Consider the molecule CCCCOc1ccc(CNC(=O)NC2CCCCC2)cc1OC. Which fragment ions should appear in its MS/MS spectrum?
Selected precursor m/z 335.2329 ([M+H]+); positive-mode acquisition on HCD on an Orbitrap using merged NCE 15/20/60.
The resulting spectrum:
strong (>30%): 193.122 155.118 137.059
medium (5-30%): 335.231 122.036
weak (<5%): 125.060 98.096
